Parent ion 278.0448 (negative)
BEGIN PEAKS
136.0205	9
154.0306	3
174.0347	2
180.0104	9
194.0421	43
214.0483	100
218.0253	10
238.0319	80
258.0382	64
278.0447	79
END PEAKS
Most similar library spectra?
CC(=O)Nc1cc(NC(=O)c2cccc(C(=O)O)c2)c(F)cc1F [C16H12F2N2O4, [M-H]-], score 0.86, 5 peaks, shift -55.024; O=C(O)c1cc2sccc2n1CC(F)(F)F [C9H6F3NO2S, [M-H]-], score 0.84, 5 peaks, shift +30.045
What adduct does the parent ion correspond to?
[M-H]-
Monoisotopic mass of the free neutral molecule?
279.0519
Formula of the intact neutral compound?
C11H9F4NO3
Neutral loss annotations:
FH (hydrogen fluoride) to 258.0382
What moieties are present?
carboxylic acid; amide; benzene ring; trifluoromethyl; aryl fluoride
Annotated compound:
3-fluoro-4-(3,3,3-trifluoro-2-methylpropanamido)benzoic acid
Predicted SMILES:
CC(C(=O)Nc1ccc(C(=O)O)cc1F)C(F)(F)F
Instrument:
Bruker timsTOF Pro 2
Energy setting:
20 eV
CCS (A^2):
152.2
